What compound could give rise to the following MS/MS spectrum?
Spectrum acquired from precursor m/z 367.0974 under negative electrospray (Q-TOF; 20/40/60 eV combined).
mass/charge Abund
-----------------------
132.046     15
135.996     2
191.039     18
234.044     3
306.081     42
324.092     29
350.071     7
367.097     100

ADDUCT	[M-H]-
FORMULA	C19H17ClN4O2
SMILES	Cc1c(C(=O)Nc2ccccc2CC(N)=O)n[nH]c1-c1ccc(Cl)cc1
